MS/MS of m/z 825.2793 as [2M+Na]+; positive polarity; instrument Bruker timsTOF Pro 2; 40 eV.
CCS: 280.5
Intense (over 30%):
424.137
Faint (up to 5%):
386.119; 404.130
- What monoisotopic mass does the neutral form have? 401.1463
- Calculated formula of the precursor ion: C40H36F6N10NaO2+
- Molecular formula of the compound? C20H18F3N5O
- Note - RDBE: 13
- What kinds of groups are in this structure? amide, aniline nitrogen, benzene ring, pyrrolidine, trifluoromethyl
- Write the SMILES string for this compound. O=C(Nc1cc(C(F)(F)F)ccc1N1CCCC1)c1ncn(-c2ccccc2)n1
